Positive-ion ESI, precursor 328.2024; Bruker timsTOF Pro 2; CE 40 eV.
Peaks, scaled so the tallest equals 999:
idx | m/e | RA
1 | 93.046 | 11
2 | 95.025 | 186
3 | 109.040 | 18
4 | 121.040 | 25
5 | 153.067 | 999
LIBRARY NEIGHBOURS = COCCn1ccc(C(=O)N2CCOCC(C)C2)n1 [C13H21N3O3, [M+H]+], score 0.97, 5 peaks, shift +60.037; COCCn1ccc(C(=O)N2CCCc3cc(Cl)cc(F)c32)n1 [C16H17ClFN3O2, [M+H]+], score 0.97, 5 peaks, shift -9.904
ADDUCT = [M+H]+
NEUTRAL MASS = 327.1947
FORMULA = C19H25N3O2
PRECURSOR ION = C19H26N3O2+
SMILES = COCCn1ccc(C(=O)N2CC(C(C)(C)C)c3ccccc32)n1
